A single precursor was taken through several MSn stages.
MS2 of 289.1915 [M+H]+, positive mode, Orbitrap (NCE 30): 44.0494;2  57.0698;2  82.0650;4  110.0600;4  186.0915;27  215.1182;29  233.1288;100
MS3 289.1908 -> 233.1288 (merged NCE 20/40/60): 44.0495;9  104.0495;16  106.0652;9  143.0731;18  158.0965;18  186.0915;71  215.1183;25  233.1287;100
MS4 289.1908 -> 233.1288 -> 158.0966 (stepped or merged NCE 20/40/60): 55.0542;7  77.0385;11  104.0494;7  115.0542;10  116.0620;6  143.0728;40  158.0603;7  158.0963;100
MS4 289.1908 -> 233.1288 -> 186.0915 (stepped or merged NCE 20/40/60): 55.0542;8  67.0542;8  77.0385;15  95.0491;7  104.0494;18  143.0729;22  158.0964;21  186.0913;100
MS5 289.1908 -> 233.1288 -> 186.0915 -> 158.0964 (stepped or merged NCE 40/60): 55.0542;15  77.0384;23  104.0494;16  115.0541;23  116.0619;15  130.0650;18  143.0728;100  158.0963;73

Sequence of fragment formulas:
C17H25N2O2+ -(C4H8)-> C13H17N2O2+ -(C2H5NO2)-> C11H12N+
C17H25N2O2+ -(C4H8)-> C13H17N2O2+ -(CH5NO)-> C12H12NO+ -(CO)-> C11H12N+
Neutral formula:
C17H24N2O2
SMILES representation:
CC(C)(C)OC(=O)C12CNCC1CN(c1ccccc1)C2
